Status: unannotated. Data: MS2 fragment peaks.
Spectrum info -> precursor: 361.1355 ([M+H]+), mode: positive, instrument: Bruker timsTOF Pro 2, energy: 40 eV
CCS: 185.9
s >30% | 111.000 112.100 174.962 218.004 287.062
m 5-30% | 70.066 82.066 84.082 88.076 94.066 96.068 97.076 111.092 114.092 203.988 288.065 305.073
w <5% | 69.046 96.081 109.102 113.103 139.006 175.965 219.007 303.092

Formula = C16H25ClN2O3S
Smiles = CC1(C)CC(NCCNS(=O)(=O)c2cccc(Cl)c2)C(C)(C)O1
